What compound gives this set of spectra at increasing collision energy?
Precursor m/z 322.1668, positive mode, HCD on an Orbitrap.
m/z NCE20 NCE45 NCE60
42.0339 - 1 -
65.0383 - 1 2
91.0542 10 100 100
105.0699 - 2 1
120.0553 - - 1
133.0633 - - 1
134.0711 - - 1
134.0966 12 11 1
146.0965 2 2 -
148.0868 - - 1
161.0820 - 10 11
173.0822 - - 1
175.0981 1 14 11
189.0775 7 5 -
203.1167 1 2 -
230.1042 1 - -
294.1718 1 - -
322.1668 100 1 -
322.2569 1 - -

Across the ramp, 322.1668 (C18H20N5O+) is the base peak at the low end and 91.0542 (C7H7+) at the high end.
What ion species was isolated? [M+H]+. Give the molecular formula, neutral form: C18H19N5O. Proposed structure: c1ccc(CN2CCN(c3nc4cccnc4n3C)CC2=O)cc1.
